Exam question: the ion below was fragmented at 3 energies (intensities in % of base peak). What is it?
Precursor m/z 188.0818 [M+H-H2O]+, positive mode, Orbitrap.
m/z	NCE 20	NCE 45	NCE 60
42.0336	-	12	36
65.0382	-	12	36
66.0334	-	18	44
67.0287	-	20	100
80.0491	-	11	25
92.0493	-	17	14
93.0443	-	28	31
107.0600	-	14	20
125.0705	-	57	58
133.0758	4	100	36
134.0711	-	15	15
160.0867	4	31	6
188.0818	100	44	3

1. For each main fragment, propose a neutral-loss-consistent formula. 160.0867 C9H10N3+, 134.0711 C7H8N3+
2. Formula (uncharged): C10H11N3O2
3. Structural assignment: Cc1cc(C)n2nc(C)c(C(=O)O)c2n1
